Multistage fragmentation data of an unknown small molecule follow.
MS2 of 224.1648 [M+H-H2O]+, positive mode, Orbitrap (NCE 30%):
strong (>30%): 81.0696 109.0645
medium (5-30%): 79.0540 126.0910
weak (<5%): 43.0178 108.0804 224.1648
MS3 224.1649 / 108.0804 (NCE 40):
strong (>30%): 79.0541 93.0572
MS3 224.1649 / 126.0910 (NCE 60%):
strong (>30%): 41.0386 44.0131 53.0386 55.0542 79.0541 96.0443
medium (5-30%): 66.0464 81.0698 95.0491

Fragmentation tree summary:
C13H22NO2+, minus C6H12O2 gives C7H10N+
C13H22NO2+, minus C6H10O gives C7H12NO+
{"formula": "C13H23NO3", "class": "Lipids and lipid-like molecules > Fatty Acyls > Fatty amides", "smiles": "CC=CC=C(C)C(=O)NC(CO)C(C)(O)CC"}
